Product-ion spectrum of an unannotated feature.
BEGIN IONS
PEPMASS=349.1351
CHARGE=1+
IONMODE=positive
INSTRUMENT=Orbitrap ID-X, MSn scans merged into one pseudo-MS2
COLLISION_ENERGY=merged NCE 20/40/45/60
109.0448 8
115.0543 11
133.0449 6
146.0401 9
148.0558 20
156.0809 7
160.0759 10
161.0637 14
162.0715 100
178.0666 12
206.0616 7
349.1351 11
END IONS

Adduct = [M+H]+
Neutral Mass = 348.1274
Precursor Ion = C21H18FN2O2+
Fragments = 178.0666 C10H9FNO+, 162.0715 C10H9FN+, 161.0637 C10H8FN+, 160.0759 C10H10NO+, 148.0558 C9H7FN+
Diagnostic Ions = 109.0448 = fluorobenzyl
Formula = C21H17FN2O2
Rdbe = 14
Class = Indoles and derivatives / Indolyl carboxylic acids and derivatives
Groups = carboxylic acid; benzene ring; pyridine; indole; aryl fluoride
Smiles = Cc1c(Cc2ccc3ccccc3n2)c2cc(F)ccc2n1CC(=O)O
